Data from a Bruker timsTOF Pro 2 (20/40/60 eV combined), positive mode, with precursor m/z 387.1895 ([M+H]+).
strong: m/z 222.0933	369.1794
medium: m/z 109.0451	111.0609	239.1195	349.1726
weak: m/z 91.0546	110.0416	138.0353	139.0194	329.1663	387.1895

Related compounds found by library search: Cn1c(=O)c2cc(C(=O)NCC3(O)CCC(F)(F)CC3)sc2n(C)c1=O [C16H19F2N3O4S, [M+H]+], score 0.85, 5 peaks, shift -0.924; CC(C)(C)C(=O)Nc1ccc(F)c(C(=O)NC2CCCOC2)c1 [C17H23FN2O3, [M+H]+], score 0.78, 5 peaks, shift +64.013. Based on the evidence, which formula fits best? C19H25F3N2O3. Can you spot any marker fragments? 109.0451 = fluorobenzyl. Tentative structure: CC(C)(C)C(=O)Nc1ccc(F)c(C(=O)NCC2(O)CCC(F)(F)CC2)c1.
